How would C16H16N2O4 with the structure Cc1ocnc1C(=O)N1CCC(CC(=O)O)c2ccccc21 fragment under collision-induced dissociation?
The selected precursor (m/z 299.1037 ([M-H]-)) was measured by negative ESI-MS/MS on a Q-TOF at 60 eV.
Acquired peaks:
Peak m/z   RA
---------------------
81.022     7
82.030     32
92.051     15
116.050    9
122.023    4
128.050    47
130.066    20
131.036    6
142.066    100
144.082    29
146.097    7
157.053    6
167.061    4
170.060    5
172.063    7
173.072    16
